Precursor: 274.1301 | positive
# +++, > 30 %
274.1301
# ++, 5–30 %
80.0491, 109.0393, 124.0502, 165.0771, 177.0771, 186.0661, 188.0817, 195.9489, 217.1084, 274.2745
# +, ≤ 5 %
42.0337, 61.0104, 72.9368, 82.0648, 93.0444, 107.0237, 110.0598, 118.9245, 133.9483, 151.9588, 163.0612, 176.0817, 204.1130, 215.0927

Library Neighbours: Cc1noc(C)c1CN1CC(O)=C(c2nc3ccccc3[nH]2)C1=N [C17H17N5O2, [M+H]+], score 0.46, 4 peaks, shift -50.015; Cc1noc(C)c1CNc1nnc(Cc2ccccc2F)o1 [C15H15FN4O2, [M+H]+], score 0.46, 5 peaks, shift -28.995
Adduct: [M+H]+
Candidate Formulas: C13H15N5O2 (+0.9 ppm), C8H18F3N5S (-2.5 ppm), C10H16FN5O3 (-3.3 ppm); 8 CHNOPSFCl formulas within 5 ppm
Formula: C13H15N5O2
Fragments: 217.1084 C11H13N4O+, 188.0817 C10H10N3O+, 186.0661 C10H8N3O+, 177.0771 C8H9N4O+, 165.0771 C7H9N4O+
Rdbe: 9
Smiles: C1(=O)CC2(CCN(c3ncnc4onc(C)c34)C2)CN1
Instrument: Orbitrap ID-X
Collision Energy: stepped or merged NCE 20/45/60
